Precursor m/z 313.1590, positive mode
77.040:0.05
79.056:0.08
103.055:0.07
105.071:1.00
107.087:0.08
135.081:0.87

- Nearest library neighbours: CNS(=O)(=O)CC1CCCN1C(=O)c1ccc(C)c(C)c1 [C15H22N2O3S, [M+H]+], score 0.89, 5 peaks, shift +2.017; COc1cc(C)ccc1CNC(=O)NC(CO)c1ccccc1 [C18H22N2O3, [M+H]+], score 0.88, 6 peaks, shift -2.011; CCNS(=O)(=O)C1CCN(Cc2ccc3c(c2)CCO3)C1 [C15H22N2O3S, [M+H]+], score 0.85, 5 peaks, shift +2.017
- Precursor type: [M+NH4]+
- Candidate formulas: C15H19ClFN3 (+0.1 ppm), C10H16F3N5O2 (-1.5 ppm), C11H20F2N3O2P (-3.2 ppm), C15H21NO3S (+3.3 ppm), C13H23F2NS2 (+4.0 ppm); 21 CHNOPSFCl formulas within 10 ppm
- Anyone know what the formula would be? C15H21NO3S
- Translate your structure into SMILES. C(CS(=O)(=O)Cc1cc(C)ccc1OC)C(C)(C)C#N
- MS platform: Bruker timsTOF Pro 2
- Which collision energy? 40 eV
